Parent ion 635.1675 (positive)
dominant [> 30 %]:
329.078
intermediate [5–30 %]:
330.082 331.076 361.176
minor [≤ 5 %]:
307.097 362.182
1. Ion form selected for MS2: [2M+Na]+
2. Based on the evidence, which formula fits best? C14H15ClN4O2
3. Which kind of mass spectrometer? Bruker timsTOF Pro 2
4. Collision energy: 20 eV
5. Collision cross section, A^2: 244.3
